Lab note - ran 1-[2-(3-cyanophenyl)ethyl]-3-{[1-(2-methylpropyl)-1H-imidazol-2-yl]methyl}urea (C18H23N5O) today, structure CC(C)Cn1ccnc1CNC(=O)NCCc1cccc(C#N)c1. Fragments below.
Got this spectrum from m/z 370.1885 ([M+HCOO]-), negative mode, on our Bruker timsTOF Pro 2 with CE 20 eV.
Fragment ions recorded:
116.0494 9 C8H6N-
195.1255 100 C9H15N4O-
324.1826 46 C18H22N5O-
